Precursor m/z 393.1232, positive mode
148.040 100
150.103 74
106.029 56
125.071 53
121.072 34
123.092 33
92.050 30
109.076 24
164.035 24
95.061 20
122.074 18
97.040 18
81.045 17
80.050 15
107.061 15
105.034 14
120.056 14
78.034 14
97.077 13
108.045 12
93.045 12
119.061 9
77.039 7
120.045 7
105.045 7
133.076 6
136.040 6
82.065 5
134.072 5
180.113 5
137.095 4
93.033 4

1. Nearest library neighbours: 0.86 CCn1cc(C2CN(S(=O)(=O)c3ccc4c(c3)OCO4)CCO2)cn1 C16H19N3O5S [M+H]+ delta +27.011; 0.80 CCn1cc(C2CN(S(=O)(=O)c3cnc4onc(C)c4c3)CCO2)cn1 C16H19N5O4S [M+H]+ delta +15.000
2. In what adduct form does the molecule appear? [M+H]+
3. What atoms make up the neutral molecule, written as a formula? C17H20N4O5S
4. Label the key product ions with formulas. 150.103 C8H12N3+, 148.040 C8H6NO2+, 125.071 C6H9N2O+, 123.092 C7H11N2+, 106.029 C6H4NO+
5. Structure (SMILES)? CCn1cc(C2CN(S(=O)(=O)c3ccc4c(c3)NC(=O)CO4)CCO2)cn1
6. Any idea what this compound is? 6-{[2-(1-ethyl-1H-pyrazol-4-yl)morpholin-4-yl]sulfonyl}-3,4-dihydro-2H-1,4-benzoxazin-3-one
7. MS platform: Bruker timsTOF Pro 2
8. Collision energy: 60 eV
9. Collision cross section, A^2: 195.8
